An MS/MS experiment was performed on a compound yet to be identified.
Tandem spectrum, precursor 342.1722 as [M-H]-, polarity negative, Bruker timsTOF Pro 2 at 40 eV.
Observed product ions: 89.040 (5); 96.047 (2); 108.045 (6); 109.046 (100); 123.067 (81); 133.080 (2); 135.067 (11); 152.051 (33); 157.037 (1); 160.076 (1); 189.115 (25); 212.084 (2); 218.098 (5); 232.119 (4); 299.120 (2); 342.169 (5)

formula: C18H22FN5O
groups: amide, benzene ring, pyrrolidine, pyrimidine, aryl fluoride
smiles: Cc1ccc(F)cc1C(=O)NCC1CCCN1c1cc(NC)ncn1
